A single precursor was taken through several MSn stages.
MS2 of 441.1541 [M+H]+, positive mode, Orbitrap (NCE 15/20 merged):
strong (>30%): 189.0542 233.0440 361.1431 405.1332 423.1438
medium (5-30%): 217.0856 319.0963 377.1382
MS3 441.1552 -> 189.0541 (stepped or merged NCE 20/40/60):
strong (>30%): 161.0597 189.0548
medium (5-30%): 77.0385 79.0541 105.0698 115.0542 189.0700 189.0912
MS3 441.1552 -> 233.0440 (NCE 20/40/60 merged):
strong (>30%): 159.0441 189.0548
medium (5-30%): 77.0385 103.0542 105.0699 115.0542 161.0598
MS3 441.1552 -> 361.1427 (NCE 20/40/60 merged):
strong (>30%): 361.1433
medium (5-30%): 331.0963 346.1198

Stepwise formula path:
C24H25O8+ -(C13H16O5)-> C11H9O3+
C24H25O8+ -(C12H16O3)-> C12H9O5+
C24H25O8+ -(CH4O4)-> C23H21O4+
Which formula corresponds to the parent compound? C24H24O8
NPClassifier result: Polyketides; Aromatic polyketides
Suggested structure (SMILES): CC=C(C)c1cc(OC)c(C)c2c1Oc1c(CO)c(O)cc(C(C)=CC(=O)O)c1C(=O)O2
Exam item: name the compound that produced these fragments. Auranticin A
